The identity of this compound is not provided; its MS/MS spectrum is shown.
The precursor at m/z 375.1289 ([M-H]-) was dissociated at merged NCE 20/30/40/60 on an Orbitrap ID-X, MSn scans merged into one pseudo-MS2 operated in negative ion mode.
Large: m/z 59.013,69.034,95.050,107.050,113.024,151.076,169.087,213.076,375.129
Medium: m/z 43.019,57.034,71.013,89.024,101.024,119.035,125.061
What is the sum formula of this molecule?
C16H24O10
Any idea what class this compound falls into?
Prenol lipids / Terpene glycosides
Give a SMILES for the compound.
CC1C(O)CC2C(C(=O)O)=COC(OC3OC(CO)C(O)C(O)C3O)C21
What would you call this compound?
8-Epiloganic acid
